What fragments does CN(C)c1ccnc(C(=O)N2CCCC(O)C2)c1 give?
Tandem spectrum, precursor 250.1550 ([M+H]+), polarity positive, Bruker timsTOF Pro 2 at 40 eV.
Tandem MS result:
Intense [>30%]: [121.077 [C7H9N2+]]
Moderate [5-30%]: [94.066 [C6H8N+]; 106.053 [C6H6N2+]]
Faint [<5%]: [79.043 [C5H5N+]; 80.050 [C5H6N+]; 81.059 [C5H7N+]; 84.082 [C5H10N+]; 92.050 [C6H6N+]; 93.058 [C6H7N+]; 139.087; 149.072 [C8H9N2O+]; 167.082]
CCS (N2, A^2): 157.3
